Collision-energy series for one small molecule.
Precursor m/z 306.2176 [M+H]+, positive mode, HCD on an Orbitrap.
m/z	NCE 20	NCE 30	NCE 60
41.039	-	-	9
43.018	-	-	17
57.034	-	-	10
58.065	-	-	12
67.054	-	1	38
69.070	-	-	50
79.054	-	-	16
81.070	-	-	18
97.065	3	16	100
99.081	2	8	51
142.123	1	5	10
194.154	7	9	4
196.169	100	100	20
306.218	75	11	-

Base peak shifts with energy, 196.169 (C12H22NO+) first, then 97.065 (C6H9O+) at the top of the ramp.
{"fragments": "196.169 C12H22NO+, 142.123 C8H16NO+, 99.081 C6H11O+, 97.065 C6H9O+, 81.070 C6H9+, 79.054 C6H7+, 69.070 C5H9+, 67.054 C5H7+", "formula": "C17H27N3O2", "smiles": "C1CCC(COc2ncc(C)cn2)CN1CC1CCOCC1"}
